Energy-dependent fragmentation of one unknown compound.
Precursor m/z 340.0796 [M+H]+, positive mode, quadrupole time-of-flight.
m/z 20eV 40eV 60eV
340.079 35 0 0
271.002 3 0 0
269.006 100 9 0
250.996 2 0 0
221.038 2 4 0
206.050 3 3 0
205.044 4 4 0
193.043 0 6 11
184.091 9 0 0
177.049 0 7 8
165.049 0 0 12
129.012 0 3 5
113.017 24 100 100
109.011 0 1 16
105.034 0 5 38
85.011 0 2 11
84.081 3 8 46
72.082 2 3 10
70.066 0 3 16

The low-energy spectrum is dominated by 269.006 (C10H9N2O3S2+), the high-energy spectrum by 113.017 (C4H5N2S+).
What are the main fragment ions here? 269.006 C10H9N2O3S2+; 193.043 C9H9N2OS+; 165.049 C8H9N2S+; 113.017 C4H5N2S+; 105.034 C7H5O+; 70.066 C4H8N+. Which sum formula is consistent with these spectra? C14H17N3O3S2. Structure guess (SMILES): Cc1nnc(COc2ccccc2S(=O)(=O)N2CCCC2)s1. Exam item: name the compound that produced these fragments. 2-methyl-5-{[2-(pyrrolidine-1-sulfonyl)phenoxy]methyl}-1,3,4-thiadiazole.
